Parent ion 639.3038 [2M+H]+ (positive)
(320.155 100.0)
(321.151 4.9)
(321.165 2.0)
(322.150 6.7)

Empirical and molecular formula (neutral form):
C15H21N5OS
Which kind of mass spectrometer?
Bruker timsTOF Pro 2
CE:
stepped 20/40/60 eV
Collision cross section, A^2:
272.8
